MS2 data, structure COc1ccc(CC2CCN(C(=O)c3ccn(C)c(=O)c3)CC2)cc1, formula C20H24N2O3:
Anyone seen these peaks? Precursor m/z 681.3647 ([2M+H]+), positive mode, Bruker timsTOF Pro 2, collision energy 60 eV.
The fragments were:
136.040 = 0.12 = C7H6NO2+
204.139 = 0.03 = C13H18NO+
341.186 = 1.00 = C20H25N2O3+
Collision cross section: 259.6
